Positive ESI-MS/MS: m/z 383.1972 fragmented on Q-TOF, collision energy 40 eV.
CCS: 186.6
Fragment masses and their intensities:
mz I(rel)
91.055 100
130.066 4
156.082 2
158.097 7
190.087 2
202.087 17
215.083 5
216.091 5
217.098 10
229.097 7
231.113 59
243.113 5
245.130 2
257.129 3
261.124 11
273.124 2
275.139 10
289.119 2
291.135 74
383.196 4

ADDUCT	[M+H]+
FORMULA	C22H26N2O4
SMILES	O=C1OCCN1c1cccc2c1CCN(CC(O)COCc1ccccc1)C2
